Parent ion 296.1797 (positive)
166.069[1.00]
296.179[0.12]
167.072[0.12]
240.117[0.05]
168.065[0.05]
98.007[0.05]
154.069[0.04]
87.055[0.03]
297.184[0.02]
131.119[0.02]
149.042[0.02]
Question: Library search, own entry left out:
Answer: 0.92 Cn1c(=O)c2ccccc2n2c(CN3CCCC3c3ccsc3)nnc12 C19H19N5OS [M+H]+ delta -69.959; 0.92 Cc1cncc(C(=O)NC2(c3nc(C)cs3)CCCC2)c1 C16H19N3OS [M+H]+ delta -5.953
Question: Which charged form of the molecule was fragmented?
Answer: [M+H]+
Question: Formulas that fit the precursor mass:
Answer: C15H25N3OS (+2.0 ppm), C14H27ClFNO2 (+3.3 ppm), C14H30ClNOS (-4.2 ppm); 16 CHNOPSFCl formulas within 10 ppm
Question: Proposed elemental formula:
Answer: C15H25N3OS
Question: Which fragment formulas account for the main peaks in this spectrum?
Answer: 240.117 C11H18N3OS+, 166.069 C9H12NS+, 154.069 C8H12NS+, 98.007 C4H4NS+
Question: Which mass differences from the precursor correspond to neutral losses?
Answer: C4H8 (butene) to 240.117
Question: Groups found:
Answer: amide; tertiary amine; thiazole
Question: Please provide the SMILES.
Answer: C1CCCC1c1ncc(CN(CC(N)=O)C(C)(C)C)s1
Question: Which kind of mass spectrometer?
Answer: Bruker timsTOF Pro 2
Question: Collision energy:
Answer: 20 eV
Question: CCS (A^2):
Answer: 172.8
